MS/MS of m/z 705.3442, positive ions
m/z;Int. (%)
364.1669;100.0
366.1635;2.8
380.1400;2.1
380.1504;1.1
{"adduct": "[2M+Na]+", "formula": "C16H27N3O3S", "instrument": "Bruker timsTOF Pro 2", "collision_energy": "20 eV", "ccs": "260.1"}
